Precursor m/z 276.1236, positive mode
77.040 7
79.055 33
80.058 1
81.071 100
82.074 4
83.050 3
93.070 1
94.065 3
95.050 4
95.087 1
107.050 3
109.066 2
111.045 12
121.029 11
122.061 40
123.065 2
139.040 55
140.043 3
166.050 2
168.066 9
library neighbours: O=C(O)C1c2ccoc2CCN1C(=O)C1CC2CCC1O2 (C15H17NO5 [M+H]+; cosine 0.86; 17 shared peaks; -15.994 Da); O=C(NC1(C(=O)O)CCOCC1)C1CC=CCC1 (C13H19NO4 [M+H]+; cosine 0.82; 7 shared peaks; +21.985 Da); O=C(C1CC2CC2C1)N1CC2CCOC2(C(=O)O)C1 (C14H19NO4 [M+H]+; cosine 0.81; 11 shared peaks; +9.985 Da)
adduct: [M+H]+
neutral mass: 275.1158
formula: C15H17NO4
smiles: O=C(O)C1c2ccoc2CCN1C(=O)C1CC2CC2C1
instrument: Bruker timsTOF Pro 2
collision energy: 40 eV
ccs: 159.8
